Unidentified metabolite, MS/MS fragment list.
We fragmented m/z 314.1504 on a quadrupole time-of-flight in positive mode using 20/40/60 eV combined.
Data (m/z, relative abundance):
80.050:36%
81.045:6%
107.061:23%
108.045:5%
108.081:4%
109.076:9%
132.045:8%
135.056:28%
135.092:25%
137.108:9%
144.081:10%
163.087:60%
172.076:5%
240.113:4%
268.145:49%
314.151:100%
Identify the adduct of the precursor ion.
[M+H]+
m/z 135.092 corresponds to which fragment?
C8H11N2+
Which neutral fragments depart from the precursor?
CH2O2 (formic acid (or H2O + CO)) to 268.145
Which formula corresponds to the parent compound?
C17H19N3O3
Assigned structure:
CCn1cc(C(=O)Nc2cccc(CC(=O)O)c2)c(C2CC2)n1
